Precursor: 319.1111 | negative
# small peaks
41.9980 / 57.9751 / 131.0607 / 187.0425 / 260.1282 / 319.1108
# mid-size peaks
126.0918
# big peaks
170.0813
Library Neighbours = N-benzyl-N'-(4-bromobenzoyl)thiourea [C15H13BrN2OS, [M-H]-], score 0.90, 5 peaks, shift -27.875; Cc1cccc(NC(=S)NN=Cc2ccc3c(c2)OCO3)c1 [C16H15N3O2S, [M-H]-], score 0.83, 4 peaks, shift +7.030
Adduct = [M-H]-
Formula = C16H20N2O3S
Diagnostic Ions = 41.9980 = cyanate
Rdbe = 8
Groups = lactone, amide, aniline nitrogen, benzene ring
Smiles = Cc1cccc(NC(=S)NC(=O)CC2CC(C)(C)OC2=O)c1
Instrument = Orbitrap ID-X
Collision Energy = NCE 20
